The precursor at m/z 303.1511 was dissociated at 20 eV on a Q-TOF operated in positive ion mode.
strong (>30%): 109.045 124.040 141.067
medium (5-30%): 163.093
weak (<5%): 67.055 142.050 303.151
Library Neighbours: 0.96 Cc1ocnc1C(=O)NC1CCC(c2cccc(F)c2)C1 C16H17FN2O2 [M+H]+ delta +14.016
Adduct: [M+H]+
Neutral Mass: 302.1431
Formula: C17H19FN2O2
Precursor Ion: C17H20FN2O2+
Fragments: 163.093 C11H12F+; 141.067 C6H9N2O2+; 124.040 C6H6NO2+; 109.045 C7H6F+
Diagnostic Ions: 109.045 = fluorobenzyl
Smiles: CCc1ocnc1C(=O)NC1(Cc2cccc(F)c2)CCC1
